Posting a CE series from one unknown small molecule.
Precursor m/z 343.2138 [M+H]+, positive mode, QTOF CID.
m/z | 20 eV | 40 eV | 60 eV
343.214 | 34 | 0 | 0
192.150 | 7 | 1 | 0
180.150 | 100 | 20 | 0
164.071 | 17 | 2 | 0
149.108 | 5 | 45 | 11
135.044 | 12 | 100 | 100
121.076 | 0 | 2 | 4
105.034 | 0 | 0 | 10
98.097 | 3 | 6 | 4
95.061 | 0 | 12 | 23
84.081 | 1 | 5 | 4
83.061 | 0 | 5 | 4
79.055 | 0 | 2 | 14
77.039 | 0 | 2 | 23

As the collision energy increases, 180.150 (C10H18N3+) gives way to 135.044 (C8H7O2+) as the dominant ion.
Q: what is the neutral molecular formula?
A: C19H26N4O2
Q: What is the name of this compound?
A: [(1,3-dioxaindan-4-yl)methyl]({[(2R,3S)-1-methyl-2-(1-methyl-1H-pyrazol-5-yl)piperidin-3-yl]methyl})amine
Q: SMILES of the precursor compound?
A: CN1CCCC(CNCc2cccc3c2OCO3)C1c1ccnn1C
